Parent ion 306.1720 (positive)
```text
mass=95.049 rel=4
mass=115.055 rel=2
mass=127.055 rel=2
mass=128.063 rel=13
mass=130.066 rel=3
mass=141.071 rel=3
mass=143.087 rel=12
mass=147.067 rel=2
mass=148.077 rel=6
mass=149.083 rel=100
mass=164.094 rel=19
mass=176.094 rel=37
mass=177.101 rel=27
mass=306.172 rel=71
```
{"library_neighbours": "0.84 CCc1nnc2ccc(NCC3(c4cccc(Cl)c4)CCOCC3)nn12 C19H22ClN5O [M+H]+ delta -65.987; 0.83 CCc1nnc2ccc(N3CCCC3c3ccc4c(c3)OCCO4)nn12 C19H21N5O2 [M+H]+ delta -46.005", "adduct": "[M+H]+", "neutral_mass": "305.1640", "candidate_formulas": "C18H19N5 (+2.2 ppm), C14H24FNO5 (+2.9 ppm), C10H23N7O2S (+4.4 ppm), C13H25FN3O2P (-6.9 ppm), C15H23N5S (-8.8 ppm); 19 CHNOPSFCl formulas within 10 ppm", "formula": "C18H19N5", "fragments": "177.101 C8H11N5+, 176.094 C8H10N5+, 164.094 C7H10N5+, 149.083 C7H9N4+, 148.077 C7H8N4+, 143.087 C11H11+, 141.071 C11H9+, 128.063 C10H8+", "groups": "benzene ring, piperidine", "name": "(1S,8S)-9-{3-ethyl-[1,2,4]triazolo[4,3-b]pyridazin-6-yl}-9-azatricyclo[6.2.2.0,2,7]dodeca-2,4,6-triene", "smiles": "CCc1nnc2ccc(N3CC4CCC3c3ccccc34)nn12", "instrument": "Bruker timsTOF Pro 2", "collision_energy": "40 eV", "ccs": "176.8"}
